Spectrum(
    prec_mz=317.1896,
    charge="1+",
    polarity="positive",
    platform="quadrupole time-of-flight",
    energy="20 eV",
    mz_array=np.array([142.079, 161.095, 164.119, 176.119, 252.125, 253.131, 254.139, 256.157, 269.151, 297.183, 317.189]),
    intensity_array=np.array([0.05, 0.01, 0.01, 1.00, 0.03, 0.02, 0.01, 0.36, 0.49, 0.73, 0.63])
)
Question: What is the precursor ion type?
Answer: [M+H]+
Question: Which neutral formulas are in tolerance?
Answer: C15H25F5O (-0.7 ppm), C16H21FN6 (+3.6 ppm), C12H27ClF2N4O (-5.8 ppm), C11H24N8OS (+9.3 ppm); 21 CHNOPSFCl formulas within 10 ppm
Question: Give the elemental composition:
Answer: C16H21FN6
Question: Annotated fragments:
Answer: 297.183 C16H21N6+; 269.151 C14H17N6+; 256.157 C14H18N5+; 176.119 C10H14N3+; 142.079 C6H9FN3+
Question: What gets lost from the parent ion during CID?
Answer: FH (hydrogen fluoride) to 297.183
Question: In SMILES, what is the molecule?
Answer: Cc1nc(C)c(F)c(N2CCCC2c2ccc(N(C)C)nn2)n1
